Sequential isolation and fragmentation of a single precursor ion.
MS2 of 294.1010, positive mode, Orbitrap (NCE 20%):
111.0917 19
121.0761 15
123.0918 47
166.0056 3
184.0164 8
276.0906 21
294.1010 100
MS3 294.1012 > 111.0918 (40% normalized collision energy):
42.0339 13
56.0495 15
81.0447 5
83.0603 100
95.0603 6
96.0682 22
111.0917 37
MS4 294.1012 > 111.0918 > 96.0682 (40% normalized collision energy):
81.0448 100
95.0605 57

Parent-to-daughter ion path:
C14H17ClN3O2+ -(C8H6ClNO2)-> C6H11N2+ -(CH3)-> C5H8N2+
Which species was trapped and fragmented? [M+H]+. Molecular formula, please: C14H16ClN3O2. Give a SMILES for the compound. CCc1nn(C)cc1CNc1ccc(Cl)c(C(=O)O)c1.
